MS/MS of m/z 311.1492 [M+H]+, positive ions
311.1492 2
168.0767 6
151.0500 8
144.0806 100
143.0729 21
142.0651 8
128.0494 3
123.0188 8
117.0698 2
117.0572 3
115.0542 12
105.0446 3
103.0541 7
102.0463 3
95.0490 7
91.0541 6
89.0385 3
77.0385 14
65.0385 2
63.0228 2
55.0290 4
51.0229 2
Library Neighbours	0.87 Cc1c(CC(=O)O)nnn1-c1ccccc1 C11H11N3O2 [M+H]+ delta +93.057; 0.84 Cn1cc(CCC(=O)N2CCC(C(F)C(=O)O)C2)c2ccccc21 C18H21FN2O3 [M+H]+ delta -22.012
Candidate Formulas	C17H26OS2 (-1.9 ppm), C13H23FO7 (-2.8 ppm), C17H18N4O2 (-3.4 ppm), C11H23ClN4O4 (+3.7 ppm); 17 CHNOPSFCl formulas within 5 ppm
Formula	C17H18N4O2
Diagnostic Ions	91.0541 = benzyl/tropylium; 77.0385 = phenyl
Smiles	Cc1cc2cc(CNC(=O)c3cnn4c3OCCC4)ccc2[nH]1
Instrument	Orbitrap ID-X, MSn scans merged into one pseudo-MS2
Collision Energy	NCE 15/20/40/60 merged
